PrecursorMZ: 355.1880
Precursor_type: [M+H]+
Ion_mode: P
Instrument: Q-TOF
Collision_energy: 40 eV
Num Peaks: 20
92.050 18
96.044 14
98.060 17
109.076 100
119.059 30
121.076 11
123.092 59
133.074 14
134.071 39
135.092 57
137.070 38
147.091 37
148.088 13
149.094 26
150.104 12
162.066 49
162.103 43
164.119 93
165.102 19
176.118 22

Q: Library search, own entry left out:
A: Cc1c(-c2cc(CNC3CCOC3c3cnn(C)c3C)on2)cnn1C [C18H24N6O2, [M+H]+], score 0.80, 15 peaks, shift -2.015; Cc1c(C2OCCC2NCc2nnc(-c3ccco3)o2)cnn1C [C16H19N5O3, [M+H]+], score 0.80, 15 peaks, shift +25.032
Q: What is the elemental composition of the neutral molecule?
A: C18H22N6O2
Q: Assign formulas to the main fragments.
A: 164.119 C9H14N3+, 123.092 C7H11N2+, 109.076 C6H9N2+
Q: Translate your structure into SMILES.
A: Cc1ccnc(-c2noc(CNC3CCOC3c3cnn(C)c3C)n2)c1
